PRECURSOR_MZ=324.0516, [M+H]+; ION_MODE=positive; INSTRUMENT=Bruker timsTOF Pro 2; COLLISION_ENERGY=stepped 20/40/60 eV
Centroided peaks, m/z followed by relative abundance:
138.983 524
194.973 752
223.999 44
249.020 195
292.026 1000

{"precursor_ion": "C12H13F3NO4S+", "fragments": "292.026 C11H9F3NO3S+, 249.020 C10H8F3O2S+, 223.999 C7H5F3NO2S+, 194.973 C6H2F3O2S+", "neutral_losses": "CH4O (methanol) to 292.026", "formula": "C12H12F3NO4S", "smiles": "COC(=O)C1(CNC(=O)c2ccc(SC(F)(F)F)o2)CC1"}
